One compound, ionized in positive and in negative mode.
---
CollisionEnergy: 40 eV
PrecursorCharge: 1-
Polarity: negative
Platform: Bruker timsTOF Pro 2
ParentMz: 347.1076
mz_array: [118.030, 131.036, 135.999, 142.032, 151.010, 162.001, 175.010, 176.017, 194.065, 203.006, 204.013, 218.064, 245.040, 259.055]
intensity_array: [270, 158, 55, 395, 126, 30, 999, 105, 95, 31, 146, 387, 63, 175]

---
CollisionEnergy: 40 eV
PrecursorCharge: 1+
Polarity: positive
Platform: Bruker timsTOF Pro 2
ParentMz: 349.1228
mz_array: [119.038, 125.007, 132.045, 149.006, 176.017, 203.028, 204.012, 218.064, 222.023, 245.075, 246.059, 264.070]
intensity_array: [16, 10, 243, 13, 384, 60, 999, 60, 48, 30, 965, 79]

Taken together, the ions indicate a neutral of 348.1149 from 347.1076 as [M-H]-, 348.1155 from 349.1228 as [M+H]+.
FORMULA: C17H20N2O4S
FRAGMENTS: from the [M-H]- precursor, 259.055 C13H11N2O2S-; 218.064 C12H12NOS-; 204.013 C10H6NO2S-; 175.010 C9H5NOS-; 151.010 C7H5NOS-
SMILES: CC(C)Oc1ccc(-c2nc(C(=O)NC(C)(C)C(=O)O)cs2)cc1
NAME: 2-methyl-2-({2-[4-(propan-2-yloxy)phenyl]-1,3-thiazol-4-yl}formamido)propanoic acid
